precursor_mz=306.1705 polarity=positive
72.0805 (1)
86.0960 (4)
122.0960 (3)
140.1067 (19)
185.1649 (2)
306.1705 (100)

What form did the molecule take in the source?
[M+H]+
Candidate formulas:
C10H23N7O2S (-0.6 ppm), C17H23NO4 (+1.7 ppm), C18H19N5 (-2.7 ppm), C12H24ClN5O2 (+4.5 ppm); 8 CHNOPSFCl formulas within 5 ppm
MolecularFormula:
C17H23NO4
Fragment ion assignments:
140.1067 C8H14NO+; 86.0960 C5H12N+
Rings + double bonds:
7
Biosynthetic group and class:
Alkaloids; Ornithine alkaloids; Tropane alkaloids
Structure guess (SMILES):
CN1C2CC(OC(=O)C(CO)c3ccccc3)CC1C(O)C2
Molecule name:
anisodamine
Usual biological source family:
Solanaceae
Which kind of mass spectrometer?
Orbitrap ID-X
CE:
20% (normalized)
